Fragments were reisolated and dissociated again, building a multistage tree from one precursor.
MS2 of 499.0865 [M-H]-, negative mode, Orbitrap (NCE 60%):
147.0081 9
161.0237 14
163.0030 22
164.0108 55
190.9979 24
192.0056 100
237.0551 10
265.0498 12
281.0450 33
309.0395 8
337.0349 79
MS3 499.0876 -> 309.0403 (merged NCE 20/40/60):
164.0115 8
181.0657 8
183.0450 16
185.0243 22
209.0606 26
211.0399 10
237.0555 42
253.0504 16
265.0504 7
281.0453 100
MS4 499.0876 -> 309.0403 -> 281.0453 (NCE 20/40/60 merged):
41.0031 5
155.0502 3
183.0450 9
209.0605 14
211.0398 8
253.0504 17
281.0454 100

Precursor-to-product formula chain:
C24H19O12- -(C7H10O6)-> C17H9O6- -(CO)-> C16H9O5-
formula: C24H20O12
name: demethyldaphnoretin-7-O-glucoside
smiles: c1(Oc2ccc3ccc(=O)oc3c2)cc2cc(O)c(OC3OC(CO)C(O)C(O)C3O)cc2oc1=O
